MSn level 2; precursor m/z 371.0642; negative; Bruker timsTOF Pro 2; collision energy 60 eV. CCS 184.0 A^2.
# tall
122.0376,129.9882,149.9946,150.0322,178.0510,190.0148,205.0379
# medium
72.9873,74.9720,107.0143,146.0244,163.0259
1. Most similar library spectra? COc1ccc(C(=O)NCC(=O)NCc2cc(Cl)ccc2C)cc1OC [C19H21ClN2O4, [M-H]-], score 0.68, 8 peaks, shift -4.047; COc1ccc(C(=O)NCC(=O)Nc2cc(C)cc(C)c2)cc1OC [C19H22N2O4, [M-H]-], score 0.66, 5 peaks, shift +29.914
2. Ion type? [M-H]-
3. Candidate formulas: C15H15F6O2P (+0.2 ppm), C13H13FN4O8 (-0.7 ppm), C14H14F2N4O4S (+2.9 ppm), C11H12F4N4O6 (+5.9 ppm), C12H19ClF5O3P (+9.2 ppm); 172 CHNOPSFCl formulas within 10 ppm
4. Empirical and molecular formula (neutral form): C14H14F2N4O4S
5. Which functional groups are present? amide, methoxy, benzene ring
6. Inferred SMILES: n1nc(C(F)F)sc1NC(=O)CNC(=O)c1ccc(OC)c(OC)c1
7. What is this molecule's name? N-[5-(difluoromethyl)-1,3,4-thiadiazol-2-yl]-2-[(3,4-dimethoxyphenyl)formamido]acetamide
